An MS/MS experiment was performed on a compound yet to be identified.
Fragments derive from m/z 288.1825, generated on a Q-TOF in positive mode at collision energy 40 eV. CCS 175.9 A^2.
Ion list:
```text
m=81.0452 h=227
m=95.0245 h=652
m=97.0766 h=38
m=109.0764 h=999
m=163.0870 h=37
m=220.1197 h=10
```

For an [M+H]+ ion, the uncharged species has mass 288.1825 - 1.0073 = 287.1752 Da.
Even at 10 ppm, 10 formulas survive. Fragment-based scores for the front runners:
C12H22FN5O2 -1.8 ppm, 98%
C15H21N5O +2.1 ppm, 100%
C13H26N3O2P -3.6 ppm, 98%
Parsimony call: C15H21N5O (+2.1 ppm, RDBE 8) beats C12H22FN5O2, which covers the fragments equally but needs more heteroatom kinds.
Consistent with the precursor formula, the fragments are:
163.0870 C9H11N2O+, loss of C6H11N3
109.0764 C6H9N2+, loss of C9H13N3O
97.0766 C5H9N2+, loss of C10H13N3O
95.0245 C4H3N2O+, loss of C11H19N3
81.0452 C4H5N2+, loss of C11H17N3O
The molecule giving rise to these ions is CCn1ccnc1CNC(=O)c1ccnn1C1CCCC1 (C15H21N5O).
